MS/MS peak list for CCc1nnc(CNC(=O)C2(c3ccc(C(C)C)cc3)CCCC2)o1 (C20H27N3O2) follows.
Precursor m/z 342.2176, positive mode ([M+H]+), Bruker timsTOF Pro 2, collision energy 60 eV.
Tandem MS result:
133.102 999
105.071 518
91.055 377
117.071 92
118.078 78
145.102 73
131.086 70
99.056 60
115.055 26
93.071 24
Ion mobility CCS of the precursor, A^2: 190.0
